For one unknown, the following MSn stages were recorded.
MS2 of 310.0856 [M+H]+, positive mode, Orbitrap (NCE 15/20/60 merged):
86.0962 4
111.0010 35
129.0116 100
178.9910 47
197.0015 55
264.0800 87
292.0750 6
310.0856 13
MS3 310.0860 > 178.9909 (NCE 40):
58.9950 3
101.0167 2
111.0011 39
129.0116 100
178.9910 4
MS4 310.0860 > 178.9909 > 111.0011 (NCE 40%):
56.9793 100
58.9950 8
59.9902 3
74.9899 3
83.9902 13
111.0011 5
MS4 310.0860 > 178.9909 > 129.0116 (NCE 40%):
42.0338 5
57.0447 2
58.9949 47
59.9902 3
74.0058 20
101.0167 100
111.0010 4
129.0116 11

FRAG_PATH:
C13H16N3O4S+ -(C6H13NO2)-> C7H3N2O2S+
FORMULA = C13H15N3O4S
SMILES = CC(C)CC(NC(=O)c1cnc2sccn2c1=O)C(=O)O
